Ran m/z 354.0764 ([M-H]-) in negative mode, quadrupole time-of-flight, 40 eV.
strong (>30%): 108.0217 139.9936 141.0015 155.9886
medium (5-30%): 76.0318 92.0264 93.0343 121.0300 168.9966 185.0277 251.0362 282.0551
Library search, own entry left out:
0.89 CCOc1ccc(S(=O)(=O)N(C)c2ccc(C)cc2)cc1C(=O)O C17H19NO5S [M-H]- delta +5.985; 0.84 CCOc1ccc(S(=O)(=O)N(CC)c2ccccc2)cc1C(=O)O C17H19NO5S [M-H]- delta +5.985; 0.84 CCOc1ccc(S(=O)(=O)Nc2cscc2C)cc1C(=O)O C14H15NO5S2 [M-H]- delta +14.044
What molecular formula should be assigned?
C14H17N3O6S
Which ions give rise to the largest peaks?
141.0015 C6H5O2S-; 139.9936 C4H2N3OS-; 108.0217 C4H2N3O-
What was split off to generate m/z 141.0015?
C8H11N3O4
Rings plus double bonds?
8
Predicted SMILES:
CCOc1ccc(S(=O)(=O)Nc2cn(C)nc2OC)cc1C(=O)O
